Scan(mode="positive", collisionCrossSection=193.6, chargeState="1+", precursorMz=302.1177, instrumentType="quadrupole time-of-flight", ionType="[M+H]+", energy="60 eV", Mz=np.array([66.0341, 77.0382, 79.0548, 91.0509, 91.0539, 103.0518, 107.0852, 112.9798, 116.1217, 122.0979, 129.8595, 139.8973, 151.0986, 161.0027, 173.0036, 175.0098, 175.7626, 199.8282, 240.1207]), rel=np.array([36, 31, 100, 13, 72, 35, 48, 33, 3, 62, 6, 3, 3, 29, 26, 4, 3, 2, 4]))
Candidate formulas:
C10H13F2N7O2 (+1.8 ppm), C12H19N3O4S (+2.6 ppm), C10H24NO5PS (-2.8 ppm); 41 CHNOPSFCl formulas within 10 ppm
Empirical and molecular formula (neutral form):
C12H19N3O4S
Seeing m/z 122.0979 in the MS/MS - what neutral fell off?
C4H8N2O4S
Q: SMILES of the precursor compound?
Cc1onc(N)c1S(=O)(=O)NCCC1CC2CCC1O2
